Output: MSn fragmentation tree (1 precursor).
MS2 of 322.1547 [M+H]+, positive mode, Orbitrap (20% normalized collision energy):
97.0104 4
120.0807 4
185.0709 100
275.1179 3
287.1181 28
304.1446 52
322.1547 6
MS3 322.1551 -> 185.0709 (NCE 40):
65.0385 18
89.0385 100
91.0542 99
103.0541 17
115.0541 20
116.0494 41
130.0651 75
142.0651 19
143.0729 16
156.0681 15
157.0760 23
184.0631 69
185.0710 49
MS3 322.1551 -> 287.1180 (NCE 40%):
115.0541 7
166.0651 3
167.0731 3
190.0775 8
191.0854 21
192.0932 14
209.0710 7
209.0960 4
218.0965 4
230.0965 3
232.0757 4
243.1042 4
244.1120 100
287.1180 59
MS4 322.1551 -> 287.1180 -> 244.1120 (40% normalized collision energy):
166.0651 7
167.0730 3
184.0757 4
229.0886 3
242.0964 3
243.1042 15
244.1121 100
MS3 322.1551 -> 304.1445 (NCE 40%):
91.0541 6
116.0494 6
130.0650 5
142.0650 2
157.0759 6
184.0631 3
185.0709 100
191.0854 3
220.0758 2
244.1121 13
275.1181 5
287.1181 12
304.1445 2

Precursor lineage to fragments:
C19H20N3O2+ -(C8H11NO)-> C11H9N2O+
C19H20N3O2+ -(H5NO)-> C19H15N2O+ -(CHNO)-> C18H14N+
C19H20N3O2+ -(H2O)-> C19H18N3O+
Q: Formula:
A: C19H19N3O2
Q: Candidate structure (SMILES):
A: C(O)(CNCc1cccc(Oc2ncccn2)c1)c1ccccc1
